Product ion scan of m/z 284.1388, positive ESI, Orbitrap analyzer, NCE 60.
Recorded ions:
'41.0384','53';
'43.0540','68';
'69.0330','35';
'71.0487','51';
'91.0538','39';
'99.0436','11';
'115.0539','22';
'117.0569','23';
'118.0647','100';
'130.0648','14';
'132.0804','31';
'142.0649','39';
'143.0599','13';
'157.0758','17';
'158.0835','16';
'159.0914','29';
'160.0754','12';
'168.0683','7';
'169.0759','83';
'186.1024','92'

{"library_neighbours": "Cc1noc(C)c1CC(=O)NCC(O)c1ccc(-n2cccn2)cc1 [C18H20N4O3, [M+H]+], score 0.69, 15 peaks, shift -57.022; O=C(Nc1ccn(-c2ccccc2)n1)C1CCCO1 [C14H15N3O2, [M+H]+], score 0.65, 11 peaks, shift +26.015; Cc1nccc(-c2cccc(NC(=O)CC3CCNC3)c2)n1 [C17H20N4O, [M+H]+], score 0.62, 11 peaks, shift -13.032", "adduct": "[M+H-H2O]+", "candidate_formulas": "C13H23ClF3NO (+0.2 ppm), C8H23N5O5S (+0.3 ppm), C10H20N7O2P (+1.6 ppm), C16H19N3O3 (-1.8 ppm), C9H16FN9O2 (+3.3 ppm); 15 CHNOPSFCl formulas within 5 ppm", "formula": "C16H19N3O3", "fragments": "186.1024 C11H12N3+; 169.0759 C11H9N2+; 118.0647 C8H8N+; 43.0540 C3H7+; 41.0384 C3H5+", "smiles": "O=C(NCC(O)c1ccc(-n2cccn2)cc1)C1CCOC1", "name": "N-{2-hydroxy-2-[4-(1H-pyrazol-1-yl)phenyl]ethyl}oxolane-3-carboxamide"}
